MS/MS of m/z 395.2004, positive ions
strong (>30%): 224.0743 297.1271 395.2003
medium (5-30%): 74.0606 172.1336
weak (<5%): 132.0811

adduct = [M+H]+
formula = C20H30N2O4S
fragments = 297.1271 C14H21N2O3S+, 224.0743 C11H14NO2S+, 172.1336 C9H18NO2+, 132.0811 C9H10N+, 74.0606 C3H8NO+
smiles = CC(NC1CCOC2(CCOCC2)C1)c1cccc(N2CCCS2(=O)=O)c1
name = 2-{3-[1-({1,9-dioxaspiro[5.5]undecan-4-yl}amino)ethyl]phenyl}-1lambda6,2-thiazolidine-1,1-dione
instrument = Bruker timsTOF Pro 2
collision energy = 20 eV
ccs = 194.1
